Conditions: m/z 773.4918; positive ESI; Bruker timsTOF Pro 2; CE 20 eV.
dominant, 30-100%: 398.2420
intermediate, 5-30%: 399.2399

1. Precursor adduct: [2M+Na]+
2. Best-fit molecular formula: C21H33N3O3
3. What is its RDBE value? 7
